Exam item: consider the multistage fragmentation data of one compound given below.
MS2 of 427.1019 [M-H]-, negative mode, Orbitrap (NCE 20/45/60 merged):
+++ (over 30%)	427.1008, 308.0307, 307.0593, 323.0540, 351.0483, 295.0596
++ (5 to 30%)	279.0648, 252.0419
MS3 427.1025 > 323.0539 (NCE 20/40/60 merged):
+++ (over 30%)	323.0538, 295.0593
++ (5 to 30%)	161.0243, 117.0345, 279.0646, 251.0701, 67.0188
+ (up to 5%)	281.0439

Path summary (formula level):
C22H19O9- -(C4H8O3)-> C18H11O6-
1. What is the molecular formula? C22H20O9
2. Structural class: 1-benzopyrans
3. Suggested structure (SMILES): CC(C)(O)CC(O)c1ccc(O)c2c(=O)c3c(O)c4c(cc3oc12)OC1OC=CC41O
